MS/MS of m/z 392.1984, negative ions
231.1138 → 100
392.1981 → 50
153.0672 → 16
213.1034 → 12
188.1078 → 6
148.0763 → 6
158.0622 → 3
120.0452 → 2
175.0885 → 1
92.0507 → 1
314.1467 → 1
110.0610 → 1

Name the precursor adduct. [M-H]-. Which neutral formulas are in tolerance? C23H27N3O3 (+1.1 ppm), C17H33Cl2N5O (-1.4 ppm), C17H32ClN3O5 (+6.7 ppm); 61 CHNOPSFCl formulas within 10 ppm. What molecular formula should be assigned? C23H27N3O3. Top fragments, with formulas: 231.1138 C13H15N2O2-, 213.1034 C13H13N2O-, 188.1078 C12H14NO-, 153.0672 C7H9N2O2-, 148.0763 C9H10NO-. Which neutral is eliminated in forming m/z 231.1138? C10H11NO. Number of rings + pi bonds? 12. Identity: 1-benzoyl-N-{[4-(ethylcarbamoyl)phenyl]methyl}piperidine-2-carboxamide. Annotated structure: CCNC(=O)c1ccc(CNC(=O)C2CCCCN2C(=O)c2ccccc2)cc1. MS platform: Bruker timsTOF Pro 2. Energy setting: 20/40/60 eV combined. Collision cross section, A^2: 196.0.
